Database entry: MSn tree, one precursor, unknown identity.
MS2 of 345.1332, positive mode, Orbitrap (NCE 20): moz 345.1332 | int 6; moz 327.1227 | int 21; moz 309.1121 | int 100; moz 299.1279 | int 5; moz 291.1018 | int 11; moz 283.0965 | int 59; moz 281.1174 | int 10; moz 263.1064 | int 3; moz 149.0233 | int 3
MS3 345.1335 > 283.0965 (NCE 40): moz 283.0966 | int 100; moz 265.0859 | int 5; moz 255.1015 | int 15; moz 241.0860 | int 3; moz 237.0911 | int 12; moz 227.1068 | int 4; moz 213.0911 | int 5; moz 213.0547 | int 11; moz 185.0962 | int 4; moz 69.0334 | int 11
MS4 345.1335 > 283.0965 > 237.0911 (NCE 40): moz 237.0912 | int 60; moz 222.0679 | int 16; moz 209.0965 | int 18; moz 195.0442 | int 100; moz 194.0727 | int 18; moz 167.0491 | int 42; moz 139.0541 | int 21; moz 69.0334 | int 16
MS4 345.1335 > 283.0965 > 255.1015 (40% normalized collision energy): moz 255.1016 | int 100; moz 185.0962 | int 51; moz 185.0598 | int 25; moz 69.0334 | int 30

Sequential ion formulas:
C19H21O6+ -(C2H6O2)-> C17H15O4+ -(CH2O2)-> C16H13O2+
C19H21O6+ -(C2H6O2)-> C17H15O4+ -(CO)-> C16H15O3+
Q: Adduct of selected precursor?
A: [M+H]+
Q: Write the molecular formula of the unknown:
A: C19H20O6
Q: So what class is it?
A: Benzenoids > Tetralins
Q: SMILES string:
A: CC1CC(=O)C2=C(C1)CC(O)C1(O)C2C(=O)c2cccc(O)c2C1O
Q: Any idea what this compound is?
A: Elmycin A
Q: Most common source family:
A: Streptomycetaceae
